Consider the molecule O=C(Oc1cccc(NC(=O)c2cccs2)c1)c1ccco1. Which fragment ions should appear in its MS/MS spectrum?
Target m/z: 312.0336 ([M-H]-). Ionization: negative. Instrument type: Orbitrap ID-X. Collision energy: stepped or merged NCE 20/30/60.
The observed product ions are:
[56.980, 36]
[82.995, 999] C4H3S-
[92.998, 142] C5HO2-
[134.024, 174] C7H4NO2-
[228.029, 69] C12H6NO4-
[312.033, 714] C16H10NO4S-
